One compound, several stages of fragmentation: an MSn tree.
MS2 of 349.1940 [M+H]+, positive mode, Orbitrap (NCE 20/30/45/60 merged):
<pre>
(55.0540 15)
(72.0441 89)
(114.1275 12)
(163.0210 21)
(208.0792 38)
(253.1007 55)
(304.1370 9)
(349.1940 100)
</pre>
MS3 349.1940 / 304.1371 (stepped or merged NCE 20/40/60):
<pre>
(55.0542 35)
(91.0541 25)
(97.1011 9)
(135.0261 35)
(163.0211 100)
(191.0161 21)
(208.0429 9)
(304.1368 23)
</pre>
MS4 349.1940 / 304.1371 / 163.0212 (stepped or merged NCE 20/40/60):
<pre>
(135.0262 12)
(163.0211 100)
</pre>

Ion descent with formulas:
C19H29N2O2S+, minus C2H7N gives C17H22NO2S+, minus C8H15NO gives C9H7OS+
1. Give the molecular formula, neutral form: C19H28N2O2S
2. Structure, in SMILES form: CN(C)C(=O)c1cc2c(s1)CCC(C(=O)NC1CCCCCC1)C2
3. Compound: N5-CYCLOHEPTYL-N2,N2-DIMETHYL-4,5,6,7-TETRAHYDRO-1-BENZOTHIOPHENE-2,5-DICARBOXAMIDE
